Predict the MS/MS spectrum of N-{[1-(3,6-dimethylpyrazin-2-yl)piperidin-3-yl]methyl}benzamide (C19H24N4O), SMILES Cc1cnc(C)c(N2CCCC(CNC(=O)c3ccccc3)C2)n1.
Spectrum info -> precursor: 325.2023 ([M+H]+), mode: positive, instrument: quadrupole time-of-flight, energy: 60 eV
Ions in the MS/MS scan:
77.039  100 | 105.034  73 | 107.061  20 | 80.050  8 | 150.103  6 | 136.087  6 | 109.076  5
CCS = 177.9
